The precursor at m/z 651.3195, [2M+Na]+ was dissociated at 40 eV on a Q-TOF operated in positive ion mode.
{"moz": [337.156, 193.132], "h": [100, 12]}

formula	C15H26N2O3S
precursor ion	C30H52N4NaO6S2+
fragments	193.132 C9H18N2NaO+
groups	amide, alcohol, thioether, piperidine
smiles	CCCNC(=O)C1CCCN(C(=O)C2(O)CCSCC2)C1
